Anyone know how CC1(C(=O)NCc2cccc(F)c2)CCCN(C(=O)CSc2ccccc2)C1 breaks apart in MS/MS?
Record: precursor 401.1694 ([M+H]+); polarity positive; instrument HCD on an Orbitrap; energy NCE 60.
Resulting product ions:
mz_array: [70.065, 98.096, 109.044, 123.026]
intensity_array: [7, 100, 10, 7]
ann: ["C4H8N+", "C6H12N+", "C7H6F+", "C7H7S+"]
